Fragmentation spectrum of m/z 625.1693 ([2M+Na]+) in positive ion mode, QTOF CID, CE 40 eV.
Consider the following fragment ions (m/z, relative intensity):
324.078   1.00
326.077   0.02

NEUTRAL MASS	301.0881
FORMULA	C14H17ClFNO3
PRECURSOR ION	C28H34Cl2F2N2NaO6+
